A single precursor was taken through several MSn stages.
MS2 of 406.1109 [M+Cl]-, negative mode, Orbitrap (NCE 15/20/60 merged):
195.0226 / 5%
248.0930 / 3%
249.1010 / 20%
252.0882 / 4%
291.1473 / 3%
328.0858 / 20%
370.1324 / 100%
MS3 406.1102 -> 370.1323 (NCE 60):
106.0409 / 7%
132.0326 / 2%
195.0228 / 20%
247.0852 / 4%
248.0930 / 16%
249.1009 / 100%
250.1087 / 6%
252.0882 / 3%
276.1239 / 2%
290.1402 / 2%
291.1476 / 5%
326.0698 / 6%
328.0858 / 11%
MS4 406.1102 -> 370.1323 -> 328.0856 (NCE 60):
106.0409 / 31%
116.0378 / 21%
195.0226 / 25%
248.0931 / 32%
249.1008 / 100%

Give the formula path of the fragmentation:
C18H21ClN5O2S- -(ClH)-> C18H20N5O2S-
- Molecular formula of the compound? C18H21N5O2S
- Structure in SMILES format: n1(C(C)C)c(-c2ccnc(Nc3ccc(S(C)(=O)=O)cc3)n2)cnc1C
